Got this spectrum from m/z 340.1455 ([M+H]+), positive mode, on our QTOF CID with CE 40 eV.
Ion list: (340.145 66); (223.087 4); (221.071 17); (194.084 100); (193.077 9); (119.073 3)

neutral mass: 339.1372
precursor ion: C22H18N3O+
fragments: 223.087 C14H11N2O+, 221.071 C14H9N2O+, 194.084 C13H10N2+, 193.077 C13H9N2+, 119.073 C8H9N+
formula: C22H17N3O
rdbe: 16
groups: amide; benzene ring; imidazole
smiles: c1cc(C(=O)N2CCc3ccccc32)ccc1-n1cnc2ccccc21
